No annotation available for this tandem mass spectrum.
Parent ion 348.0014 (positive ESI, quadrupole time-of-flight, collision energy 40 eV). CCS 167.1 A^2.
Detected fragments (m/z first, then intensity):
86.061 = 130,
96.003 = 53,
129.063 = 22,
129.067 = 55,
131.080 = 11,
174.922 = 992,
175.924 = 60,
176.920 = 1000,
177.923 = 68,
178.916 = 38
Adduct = [M+H]+
Neutral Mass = 346.9939
Formula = C11H14BrN3O3S
Rdbe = 6
Groups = amide, urea, morpholine, thiophene, aryl bromide
Smiles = NC(=O)C1CN(C(=O)NCc2cc(Br)cs2)CCO1
Name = N4-[(4-bromothiophen-2-yl)methyl]morpholine-2,4-dicarboxamide
